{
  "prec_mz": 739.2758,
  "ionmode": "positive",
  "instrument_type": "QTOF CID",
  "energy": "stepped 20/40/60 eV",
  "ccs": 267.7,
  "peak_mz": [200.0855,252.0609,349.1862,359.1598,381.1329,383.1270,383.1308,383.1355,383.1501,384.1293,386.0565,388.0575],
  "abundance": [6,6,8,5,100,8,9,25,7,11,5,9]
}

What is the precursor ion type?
[2M+Na]+
Elemental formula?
C20H23ClN2O2
What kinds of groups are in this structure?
amide; methoxy; tertiary amine; benzene ring; piperidine; aryl chloride
What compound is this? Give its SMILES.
COc1cccc(C(=O)NC2CCN(Cc3ccc(Cl)cc3)CC2)c1
Compound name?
N-{1-[(4-chlorophenyl)methyl]piperidin-4-yl}-3-methoxybenzamide
